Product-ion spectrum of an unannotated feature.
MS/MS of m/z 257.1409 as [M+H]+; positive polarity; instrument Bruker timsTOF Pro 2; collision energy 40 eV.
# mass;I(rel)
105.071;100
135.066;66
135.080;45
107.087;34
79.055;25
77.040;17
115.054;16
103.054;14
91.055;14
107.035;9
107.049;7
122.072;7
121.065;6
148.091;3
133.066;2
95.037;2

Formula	C14H16N4O
Smiles	Cc1ccc(OCCCn2cnc(C#N)n2)cc1C
Name	1-[3-(3,4-dimethylphenoxy)propyl]-1H-1,2,4-triazole-3-carbonitrile
